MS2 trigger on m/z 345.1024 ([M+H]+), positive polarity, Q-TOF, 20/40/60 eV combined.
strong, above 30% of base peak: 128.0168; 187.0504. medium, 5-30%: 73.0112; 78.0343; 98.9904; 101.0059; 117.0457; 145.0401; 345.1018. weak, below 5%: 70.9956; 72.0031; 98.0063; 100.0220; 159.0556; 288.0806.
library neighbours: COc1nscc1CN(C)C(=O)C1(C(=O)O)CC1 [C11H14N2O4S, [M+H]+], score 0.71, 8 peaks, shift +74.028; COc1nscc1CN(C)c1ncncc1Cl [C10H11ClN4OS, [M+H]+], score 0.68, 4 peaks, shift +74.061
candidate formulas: C24H12N2O (+0.5 ppm), C16H16N4O3S (+2.4 ppm), C9H19ClFN6O3P (+6.5 ppm), C13H18Cl2N6O (+9.3 ppm); 94 CHNOPSFCl formulas within 10 ppm
formula: C16H16N4O3S
fragments: 187.0504 C10H7N2O2+, 145.0401 C8H5N2O+, 128.0168 C5H6NOS+
rdbe: 11
smiles: COc1nscc1CN(C)C(=O)c1c(-c2ccccn2)noc1C
